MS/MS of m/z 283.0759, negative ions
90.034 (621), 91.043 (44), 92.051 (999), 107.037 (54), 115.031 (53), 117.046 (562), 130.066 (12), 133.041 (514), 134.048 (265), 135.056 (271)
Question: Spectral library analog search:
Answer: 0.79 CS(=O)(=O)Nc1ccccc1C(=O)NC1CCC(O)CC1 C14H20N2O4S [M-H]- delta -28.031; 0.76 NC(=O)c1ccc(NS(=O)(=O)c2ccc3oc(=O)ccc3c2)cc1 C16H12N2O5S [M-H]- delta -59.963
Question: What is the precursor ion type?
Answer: [M-H]-
Question: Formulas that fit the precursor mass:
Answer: C12H16N2O4S (+0.3 ppm), C9H17FN2O5S (-3.7 ppm), C14H17ClO4 (+5.8 ppm), C12H19ClF2OS (+6.5 ppm); 45 CHNOPSFCl formulas within 10 ppm
Question: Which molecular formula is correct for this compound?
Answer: C12H16N2O4S
Question: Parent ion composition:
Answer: C12H15N2O4S-
Question: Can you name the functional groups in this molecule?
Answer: amide, aniline nitrogen, sulfonamide, benzene ring
Question: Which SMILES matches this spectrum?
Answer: NC(=O)c1ccc(NS(=O)(=O)CC2CCCO2)cc1
Question: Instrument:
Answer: Bruker timsTOF Pro 2
Question: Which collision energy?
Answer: 60 eV
Question: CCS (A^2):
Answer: 165.1
